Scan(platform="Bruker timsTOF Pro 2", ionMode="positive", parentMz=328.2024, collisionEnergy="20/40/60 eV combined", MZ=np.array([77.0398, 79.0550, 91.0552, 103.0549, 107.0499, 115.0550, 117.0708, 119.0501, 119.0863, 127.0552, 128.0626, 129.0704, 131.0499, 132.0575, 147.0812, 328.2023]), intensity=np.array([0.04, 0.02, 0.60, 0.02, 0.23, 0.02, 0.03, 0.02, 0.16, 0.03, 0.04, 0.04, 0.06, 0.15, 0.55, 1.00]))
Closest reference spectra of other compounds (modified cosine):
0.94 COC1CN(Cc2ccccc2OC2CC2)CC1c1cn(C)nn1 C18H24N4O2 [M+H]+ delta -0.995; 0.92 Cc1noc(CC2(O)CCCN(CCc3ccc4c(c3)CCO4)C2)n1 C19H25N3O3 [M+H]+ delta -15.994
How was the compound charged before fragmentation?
[M+H]+
Determine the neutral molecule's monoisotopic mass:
327.1947
Top-ranked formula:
C19H25N3O2
Exercise: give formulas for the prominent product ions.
147.0812 C10H11O+, 107.0499 C7H7O+, 91.0552 C7H7+
Key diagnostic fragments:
91.0552 = benzyl/tropylium, 77.0398 = phenyl
Functional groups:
tertiary amine, benzene ring, piperidine
Top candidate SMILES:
Cc1nnc(C2CCCN(Cc3ccccc3OC3CC3)C2C)o1
